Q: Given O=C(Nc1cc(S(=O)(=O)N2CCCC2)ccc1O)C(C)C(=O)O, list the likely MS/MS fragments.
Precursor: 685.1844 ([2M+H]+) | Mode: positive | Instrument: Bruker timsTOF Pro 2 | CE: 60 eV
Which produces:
72.080 : 33 C4H10N+
108.044 : 44 C6H6NO+
172.007 : 63 C6H6NO3S+
180.064 : 19 C9H10NO3+
208.060 : 100 C10H10NO4+
254.013 : 19 C10H8NO5S+
CCS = 239.6
